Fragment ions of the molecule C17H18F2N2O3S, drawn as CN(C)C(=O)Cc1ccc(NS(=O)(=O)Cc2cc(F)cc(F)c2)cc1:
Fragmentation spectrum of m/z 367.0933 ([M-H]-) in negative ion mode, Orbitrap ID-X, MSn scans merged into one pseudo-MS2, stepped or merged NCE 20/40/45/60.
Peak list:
strong (>30%): 176.0947 [C10H12N2O-] 367.0921 [C17H17F2N2O3S-]
medium (5-30%): 132.0453 [C8H6NO-] 93.0146 [C6H2F-] 175.0874 [C10H11N2O-] 73.0083 [C6H-] 113.0204 [C6H3F2-]
weak (<5%): 240.0565 [C10H12N2O3S-] 103.0427 [C7H5N-]
